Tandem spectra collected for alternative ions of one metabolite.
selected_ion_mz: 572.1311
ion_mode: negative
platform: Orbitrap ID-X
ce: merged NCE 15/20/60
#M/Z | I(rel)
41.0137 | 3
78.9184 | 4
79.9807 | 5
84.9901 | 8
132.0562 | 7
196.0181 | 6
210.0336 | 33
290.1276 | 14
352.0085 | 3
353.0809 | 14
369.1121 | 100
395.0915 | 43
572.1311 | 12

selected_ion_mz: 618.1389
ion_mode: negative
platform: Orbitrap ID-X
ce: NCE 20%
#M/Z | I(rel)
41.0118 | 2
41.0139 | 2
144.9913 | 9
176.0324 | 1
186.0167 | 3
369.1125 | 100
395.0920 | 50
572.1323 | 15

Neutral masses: 573.1384 from 572.1311 as [M-H]-, 573.1407 from 618.1389 as [M+HCOO]-.
Give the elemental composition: C25H22F3N7O4S. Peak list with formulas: from the [M-H]- precursor, 132.0562 C7H6N3-; 84.9901 CF3O-; 79.9807 H2NO2S-. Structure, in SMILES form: CN(c1ccc(NC(=O)Nc2ccc(OC(F)(F)F)cc2)cc1)c1ccnc(Nc2cccc(S(N)(=O)=O)c2)n1.
